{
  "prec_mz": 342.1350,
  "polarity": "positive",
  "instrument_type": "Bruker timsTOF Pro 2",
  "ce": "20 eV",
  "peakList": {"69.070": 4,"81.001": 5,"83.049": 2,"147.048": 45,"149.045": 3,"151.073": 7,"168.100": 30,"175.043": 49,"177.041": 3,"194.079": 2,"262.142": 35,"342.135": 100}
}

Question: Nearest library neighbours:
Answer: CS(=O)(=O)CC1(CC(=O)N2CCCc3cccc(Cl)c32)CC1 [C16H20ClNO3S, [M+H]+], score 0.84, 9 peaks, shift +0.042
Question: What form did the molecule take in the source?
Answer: [M+H]+
Question: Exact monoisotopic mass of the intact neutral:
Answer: 341.1272
Question: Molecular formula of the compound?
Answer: C14H22F3NO3S
Question: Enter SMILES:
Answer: CS(=O)(=O)CC1(CC(=O)NC2CCCCC2C(F)(F)F)CC1
